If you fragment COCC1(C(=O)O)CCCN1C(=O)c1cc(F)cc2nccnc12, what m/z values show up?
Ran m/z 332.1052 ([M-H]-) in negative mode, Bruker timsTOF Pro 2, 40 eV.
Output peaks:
s (> 30 %): [147.0367 [C8H4FN2-] 174.0235 [C9H3FN2O-] 206.0724 208.0884]
m (5–30 %): [181.0724 185.0520 200.0495 228.0943 [C13H11FN3-] 236.0830 [C14H10N3O-] 254.0887 256.0889 [C14H11FN3O-]]
w (≤ 5 %): [144.0325 199.0674 201.0837 226.0779 [C13H9FN3-] 235.0741 240.0582 [C13H7FN3O-]]
